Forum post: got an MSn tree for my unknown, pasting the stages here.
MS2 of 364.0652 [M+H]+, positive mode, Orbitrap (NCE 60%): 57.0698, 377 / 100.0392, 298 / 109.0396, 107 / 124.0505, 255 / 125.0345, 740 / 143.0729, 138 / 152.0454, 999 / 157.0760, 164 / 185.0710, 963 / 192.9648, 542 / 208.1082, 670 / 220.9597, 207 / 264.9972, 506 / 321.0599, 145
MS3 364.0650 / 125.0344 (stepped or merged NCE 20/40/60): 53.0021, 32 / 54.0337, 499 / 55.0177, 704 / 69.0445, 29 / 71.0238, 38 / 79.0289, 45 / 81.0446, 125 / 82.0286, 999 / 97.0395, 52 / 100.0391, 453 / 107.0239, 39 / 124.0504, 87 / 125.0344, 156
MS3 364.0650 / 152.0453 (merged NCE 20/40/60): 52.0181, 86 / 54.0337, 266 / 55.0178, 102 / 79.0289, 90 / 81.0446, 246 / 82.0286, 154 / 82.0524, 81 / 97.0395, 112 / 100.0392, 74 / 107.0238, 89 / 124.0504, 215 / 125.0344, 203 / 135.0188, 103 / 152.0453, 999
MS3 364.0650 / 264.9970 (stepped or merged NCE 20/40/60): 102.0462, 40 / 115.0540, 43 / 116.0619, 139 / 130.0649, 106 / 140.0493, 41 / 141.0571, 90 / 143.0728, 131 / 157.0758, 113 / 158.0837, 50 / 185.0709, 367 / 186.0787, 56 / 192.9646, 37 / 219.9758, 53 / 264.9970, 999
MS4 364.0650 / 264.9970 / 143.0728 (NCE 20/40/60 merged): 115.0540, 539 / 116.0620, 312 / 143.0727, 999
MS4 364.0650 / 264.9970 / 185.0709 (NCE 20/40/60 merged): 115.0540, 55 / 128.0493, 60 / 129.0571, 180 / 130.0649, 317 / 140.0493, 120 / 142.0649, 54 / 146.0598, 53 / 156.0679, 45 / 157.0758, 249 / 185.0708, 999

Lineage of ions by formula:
C16H19BrN3O2+, minus C11H14BrN gives C5H5N2O2+
C16H19BrN3O2+, minus C10H13Br gives C6H6N3O2+
C16H19BrN3O2+, minus C5H9NO gives C11H10BrN2O+, minus BrH gives C11H9N2O+
1. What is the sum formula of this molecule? C16H18BrN3O2
2. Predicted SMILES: CC(C)CN1CC2=C(C1=O)C(c1ccc(Br)cc1)NC(=O)N2
